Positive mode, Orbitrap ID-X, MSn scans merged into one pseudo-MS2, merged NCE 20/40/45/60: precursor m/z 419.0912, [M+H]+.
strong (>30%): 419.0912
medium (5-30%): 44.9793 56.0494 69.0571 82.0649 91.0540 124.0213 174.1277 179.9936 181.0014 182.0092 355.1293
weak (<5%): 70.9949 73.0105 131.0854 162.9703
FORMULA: C20H22N2O2S3
PRECURSOR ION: C20H23N2O2S3+
FRAGMENTS: 182.0092 C8H8NS2+; 181.0014 C8H7NS2+; 174.1277 C12H16N+
SMILES: Cc1csc(-c2csc(S(=O)(=O)N3CCC(Cc4ccccc4)CC3)c2)n1
NAME: 4-BENZYL-1-{[4-(4-METHYL-1,3-THIAZOL-2-YL)THIOPHEN-2-YL]SULFONYL}PIPERIDINE
